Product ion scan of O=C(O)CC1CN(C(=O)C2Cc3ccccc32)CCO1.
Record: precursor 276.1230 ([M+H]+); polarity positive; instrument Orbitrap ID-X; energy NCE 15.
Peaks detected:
strong (>30%): 248.128 [C14H18NO3+] 276.123 [C15H18NO4+] 216.102 [C13H14NO2+]
medium (5-30%): 258.112 [C15H16NO3+] 128.070 [C6H10NO2+] 72.044 [C3H6NO+] 144.065 [C6H10NO3+] 88.039 [C3H6NO2+]
